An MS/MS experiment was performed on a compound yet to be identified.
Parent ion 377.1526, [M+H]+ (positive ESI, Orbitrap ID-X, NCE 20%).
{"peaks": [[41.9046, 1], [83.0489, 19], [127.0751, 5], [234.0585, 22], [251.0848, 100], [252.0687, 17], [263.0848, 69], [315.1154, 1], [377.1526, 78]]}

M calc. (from [M+H]+): 377.1526 - 1.0073 = 376.1453 Da
Elemental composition C19H24N2O4S (-0.9 ppm, RDBE 9), picked from 58 formulas within 5 ppm.
Reading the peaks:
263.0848 C13H15N2O2S+, loss of C6H10O2
251.0848 C12H15N2O2S+, loss of C7H10O2
234.0585 C12H12NO2S+, loss of C7H13NO2
127.0751 C7H11O2+, loss of C12H14N2O2S
83.0489 C5H7O+, loss of C14H18N2O3S
Identified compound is 3-{1,4-DIOXA-8-AZASPIRO[4.5]DECANE-8-CARBONYL}-2-METHYL-5-PROPYL-4H,5H-THIENO[3,2-C]PYRIDIN-4-ONE; C19H24N2O4S; C1CN(C(=O)c2c(C)sc3ccn(CCC)c(=O)c23)CCC12OCCO2
